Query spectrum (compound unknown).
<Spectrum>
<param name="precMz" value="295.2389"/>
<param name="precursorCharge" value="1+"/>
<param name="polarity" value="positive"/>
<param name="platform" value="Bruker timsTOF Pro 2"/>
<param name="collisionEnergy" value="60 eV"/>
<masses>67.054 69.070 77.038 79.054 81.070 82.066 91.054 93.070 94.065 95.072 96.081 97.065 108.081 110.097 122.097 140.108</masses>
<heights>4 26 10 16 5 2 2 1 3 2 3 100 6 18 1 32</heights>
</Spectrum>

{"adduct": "[M+H]+", "neutral_mass": "294.2307", "precursor_ion": "C17H31N2O2+", "formula": "C17H30N2O2", "smiles": "O=C(CN1CCC2(CCOC2)C1)NCCC1CCCCC1"}
